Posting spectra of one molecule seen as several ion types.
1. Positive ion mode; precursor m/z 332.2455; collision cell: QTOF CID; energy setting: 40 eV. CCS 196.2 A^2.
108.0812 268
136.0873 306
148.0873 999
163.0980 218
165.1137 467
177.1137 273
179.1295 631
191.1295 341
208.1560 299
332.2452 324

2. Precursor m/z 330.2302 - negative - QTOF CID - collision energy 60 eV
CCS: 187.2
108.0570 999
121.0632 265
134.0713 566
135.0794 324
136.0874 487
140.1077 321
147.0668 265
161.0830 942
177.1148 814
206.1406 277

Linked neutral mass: 331.2382 from 332.2455 as [M+H]+; 331.2375 from 330.2302 as [M-H]-
Formula	C18H29N5O
Fragments	from the [M+H]+ precursor, 191.1295 C10H15N4+; 179.1295 C9H15N4+; 165.1137 C8H13N4+; 148.0873 C8H10N3+; 136.0873 C7H10N3+
Smiles	Cc1nnc(C2CN(C)CC23CN(C(=O)CC2CC(C)(C)C2)C3)[nH]1
